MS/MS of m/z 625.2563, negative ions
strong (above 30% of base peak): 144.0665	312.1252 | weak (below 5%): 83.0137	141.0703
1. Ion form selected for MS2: [2M-H]-
2. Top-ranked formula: C18H19NO4
3. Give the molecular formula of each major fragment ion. 312.1252 C18H18NO4-; 144.0665 C6H10NO3-
4. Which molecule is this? 2-{4-[2-(naphthalen-2-yl)acetyl]morpholin-3-yl}acetic acid
5. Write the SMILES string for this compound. O=C(O)CC1COCCN1C(=O)Cc1ccc2ccccc2c1
6. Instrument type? Bruker timsTOF Pro 2
7. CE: stepped 20/40/60 eV
8. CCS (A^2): 244.9
